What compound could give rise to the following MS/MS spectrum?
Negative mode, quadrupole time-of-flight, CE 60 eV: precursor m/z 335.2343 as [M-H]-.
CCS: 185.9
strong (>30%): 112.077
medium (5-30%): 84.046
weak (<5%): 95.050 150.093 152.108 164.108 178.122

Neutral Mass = 336.2413
Precursor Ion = C19H31N2O3-
Fragments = 112.077 C6H10NO-; 95.050 C6H7O-; 84.046 C4H6NO-
Formula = C19H32N2O3
Rdbe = 5
Groups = amide
Smiles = CC1(C(=O)NCC2(CNC(=O)C3(C)CCC3)CCOCC2)CCC1
Name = 1-methyl-N-[(4-{[(1-methylcyclobutyl)formamido]methyl}oxan-4-yl)methyl]cyclobutane-1-carboxamide
